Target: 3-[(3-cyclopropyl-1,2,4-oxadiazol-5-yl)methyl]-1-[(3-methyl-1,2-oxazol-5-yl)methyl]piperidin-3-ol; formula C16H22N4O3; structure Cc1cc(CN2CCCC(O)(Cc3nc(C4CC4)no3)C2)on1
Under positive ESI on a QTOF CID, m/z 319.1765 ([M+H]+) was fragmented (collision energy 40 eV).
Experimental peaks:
strong (>30%): 96.0447 112.0763 191.1185
medium (5-30%): 96.0812 108.0813 110.0965 111.0919 134.0963 136.0771 149.0716 151.0873 195.1136 206.1297 217.0980 218.1299 236.1402
CCS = 176.1
